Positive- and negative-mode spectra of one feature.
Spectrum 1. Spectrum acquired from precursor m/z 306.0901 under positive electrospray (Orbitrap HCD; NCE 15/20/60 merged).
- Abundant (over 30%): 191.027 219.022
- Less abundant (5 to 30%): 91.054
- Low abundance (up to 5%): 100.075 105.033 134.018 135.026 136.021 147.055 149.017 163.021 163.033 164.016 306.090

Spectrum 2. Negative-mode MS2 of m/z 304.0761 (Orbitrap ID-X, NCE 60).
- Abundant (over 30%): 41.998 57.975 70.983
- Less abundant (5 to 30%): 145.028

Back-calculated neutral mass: 305.0828 from 306.0901 as [M+H]+, 305.0834 from 304.0761 as [M-H]-.
Candidate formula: C14H15N3O3S
Interpreted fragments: from the [M-H]- precursor, 70.983 C2HNS-; 57.975 CNS-; 41.998 CNO-
Connectivity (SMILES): O=C(CSc1ccc(-c2ccco2)nn1)N1CCOCC1
